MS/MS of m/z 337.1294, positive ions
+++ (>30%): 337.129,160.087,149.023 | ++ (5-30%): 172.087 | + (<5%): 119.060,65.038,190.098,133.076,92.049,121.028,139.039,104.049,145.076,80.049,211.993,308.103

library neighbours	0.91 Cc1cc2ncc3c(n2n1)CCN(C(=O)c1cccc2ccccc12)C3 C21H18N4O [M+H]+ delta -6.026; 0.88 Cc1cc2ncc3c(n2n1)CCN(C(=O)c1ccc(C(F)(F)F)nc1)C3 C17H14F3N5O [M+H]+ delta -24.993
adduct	[M+H]+
candidate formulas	C18H16N4O3 (-0.3 ppm), C12H22Cl2N6O (-3.2 ppm), C13H25ClN4S2 (+3.6 ppm); 34 CHNOPSFCl formulas within 5 ppm
formula	C18H16N4O3
groups	amide, benzene ring, pyrazole, pyrimidine
smiles	Cc1cc2ncc3c(n2n1)CCN(C(=O)c1ccc2c(c1)OCO2)C3
instrument	Orbitrap ID-X
collision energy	NCE 20/30/60 merged
